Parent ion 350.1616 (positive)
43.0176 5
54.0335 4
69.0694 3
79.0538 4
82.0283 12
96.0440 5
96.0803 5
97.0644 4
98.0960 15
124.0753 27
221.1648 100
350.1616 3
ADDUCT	[M+H]+
FORMULA	C18H24ClN3O2
PRECURSOR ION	C18H25ClN3O2+
GROUPS	tertiary amine, pyridine, piperidine, aryl chloride
SMILES	CC(C)c1ocnc1CN1CCC(COc2ccncc2Cl)CC1
NAME	3-chloro-4-[(1-{[5-(propan-2-yl)-1,3-oxazol-4-yl]methyl}piperidin-4-yl)methoxy]pyridine
INSTRUMENT	Orbitrap ID-X
COLLISION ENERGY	NCE 15/20/60 merged
